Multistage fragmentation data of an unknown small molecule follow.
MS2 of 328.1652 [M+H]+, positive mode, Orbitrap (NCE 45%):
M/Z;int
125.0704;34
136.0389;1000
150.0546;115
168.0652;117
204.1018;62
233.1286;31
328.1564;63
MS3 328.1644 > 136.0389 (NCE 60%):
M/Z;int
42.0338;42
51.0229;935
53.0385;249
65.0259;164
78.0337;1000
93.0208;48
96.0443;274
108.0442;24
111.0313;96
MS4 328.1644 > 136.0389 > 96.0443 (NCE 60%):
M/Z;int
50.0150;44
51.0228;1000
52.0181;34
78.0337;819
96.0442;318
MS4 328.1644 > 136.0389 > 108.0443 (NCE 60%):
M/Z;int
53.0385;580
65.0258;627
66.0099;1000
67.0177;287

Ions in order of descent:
C18H22N3O3+ -(C11H16N2O)-> C7H6NO2+ -(C2O)-> C5H6NO+
C18H22N3O3+ -(C11H16N2O)-> C7H6NO2+ -(CO)-> C6H6NO+
- Empirical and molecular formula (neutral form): C18H21N3O3
- Putative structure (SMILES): c1cnccc1OCC1CCCN(C(=O)c2cccnc2OC)C1
